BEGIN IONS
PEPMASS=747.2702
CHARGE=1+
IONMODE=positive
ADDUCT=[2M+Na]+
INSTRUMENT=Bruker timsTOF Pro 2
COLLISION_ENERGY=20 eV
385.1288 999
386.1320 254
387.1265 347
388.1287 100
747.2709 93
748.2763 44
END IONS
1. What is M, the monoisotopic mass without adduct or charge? 362.1397
2. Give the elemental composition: C19H23ClN2O3
